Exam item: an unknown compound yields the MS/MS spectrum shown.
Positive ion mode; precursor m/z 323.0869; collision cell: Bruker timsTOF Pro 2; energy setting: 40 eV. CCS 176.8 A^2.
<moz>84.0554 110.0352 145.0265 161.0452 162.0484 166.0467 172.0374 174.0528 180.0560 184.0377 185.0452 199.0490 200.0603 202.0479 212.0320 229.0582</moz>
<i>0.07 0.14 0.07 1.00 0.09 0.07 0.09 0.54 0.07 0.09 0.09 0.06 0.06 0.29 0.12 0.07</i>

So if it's [M+H]+, the molecule itself is 323.0869 - 1.0073 = 322.0796 Da.
Taking C13H9F3N6O from the 87 candidates at 10 ppm (+2.0 ppm error, RDBE 11).
Fragment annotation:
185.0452 C9H5N4O+, loss of C4H5F3N2
110.0352 C4H4N3O+, loss of C9H6F3N3
84.0554 C3H6N3+, loss of C10H4F3N3O
Bond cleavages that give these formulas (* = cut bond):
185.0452 *NC(=O)c1cn(-c2cccc(*)c2)nn1
110.0352 *C(=O)Nc1cc[nH]n1
84.0554 *Nc1cc[nH]n1
Answer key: N-(1H-pyrazol-3-yl)-1-[3-(trifluoromethyl)phenyl]-1H-1,2,3-triazole-4-carboxamide (C13H9F3N6O); SMILES O=C(Nc1cc[nH]n1)c1cn(-c2cccc(C(F)(F)F)c2)nn1
